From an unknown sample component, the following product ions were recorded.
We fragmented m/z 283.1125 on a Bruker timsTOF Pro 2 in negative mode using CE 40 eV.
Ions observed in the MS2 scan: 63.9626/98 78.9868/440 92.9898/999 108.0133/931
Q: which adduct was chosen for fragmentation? [M-H]-. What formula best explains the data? C13H20N2O3S. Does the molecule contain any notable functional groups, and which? amide; sulfonamide; benzene ring. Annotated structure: CCCC(NC(=O)CS(=O)(=O)NC)c1ccccc1.
